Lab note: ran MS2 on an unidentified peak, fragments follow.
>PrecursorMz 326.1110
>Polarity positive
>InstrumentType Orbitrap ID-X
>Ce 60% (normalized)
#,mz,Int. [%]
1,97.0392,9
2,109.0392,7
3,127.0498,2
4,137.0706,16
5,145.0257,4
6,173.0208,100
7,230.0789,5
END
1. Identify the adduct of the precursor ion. [M+H]+
2. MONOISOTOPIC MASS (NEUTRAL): 325.1038
3. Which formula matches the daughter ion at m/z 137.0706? C7H9N2O+
4. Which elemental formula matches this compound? C15H14F3N3O2
5. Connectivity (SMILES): O=C(NCCCn1ncccc1=O)c1ccc(C(F)(F)F)cc1
